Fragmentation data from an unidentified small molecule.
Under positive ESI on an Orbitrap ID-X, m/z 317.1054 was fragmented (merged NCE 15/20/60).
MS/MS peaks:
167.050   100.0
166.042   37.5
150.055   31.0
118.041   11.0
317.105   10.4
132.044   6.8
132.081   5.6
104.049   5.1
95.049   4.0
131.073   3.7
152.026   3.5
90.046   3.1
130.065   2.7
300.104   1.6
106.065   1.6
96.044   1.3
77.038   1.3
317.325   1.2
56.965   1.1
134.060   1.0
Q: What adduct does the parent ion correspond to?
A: [M+H]+
Q: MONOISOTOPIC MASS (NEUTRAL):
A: 316.0979
Q: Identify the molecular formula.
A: C17H17ClN2O2
Q: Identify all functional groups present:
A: amide; aniline nitrogen; benzene ring; aryl chloride
Q: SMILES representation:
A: O=C(NO)c1ccc(CN2CCCc3cc(Cl)ccc32)cc1
